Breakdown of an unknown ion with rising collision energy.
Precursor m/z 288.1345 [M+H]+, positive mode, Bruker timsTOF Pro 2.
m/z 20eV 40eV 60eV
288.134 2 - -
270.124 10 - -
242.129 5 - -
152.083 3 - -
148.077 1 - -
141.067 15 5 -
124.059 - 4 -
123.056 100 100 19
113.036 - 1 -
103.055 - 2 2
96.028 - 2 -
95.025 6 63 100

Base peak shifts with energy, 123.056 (C6H7N2O+) first, then 95.025 (C4H3N2O+) at the top of the ramp.
- What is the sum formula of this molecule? C15H17N3O3
- Candidate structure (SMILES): CCn1cc(C(=O)NCC(C(=O)O)c2ccccc2)cn1
